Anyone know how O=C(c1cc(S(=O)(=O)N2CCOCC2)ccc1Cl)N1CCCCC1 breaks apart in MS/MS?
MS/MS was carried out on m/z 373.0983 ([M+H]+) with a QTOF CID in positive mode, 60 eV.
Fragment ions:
```text
223.077 <100>
138.995 <70> C7H4ClO+
86.060 <64> C4H8NO+
137.987 <60>
186.092 <45> C12H12NO+
158.061 <44> C10H8NO+
130.066 <37>
117.070 <28>
158.097 <27> C11H12N+
111.000 <19> C6H4Cl+
112.076 <19> C6H10NO+
125.015 <16> C7H6Cl+
128.050 <12>
109.992 <12>
115.054 <11>
168.081 <11> C12H10N+
105.033 <11> C7H5O+
```
Ion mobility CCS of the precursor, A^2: 186.2
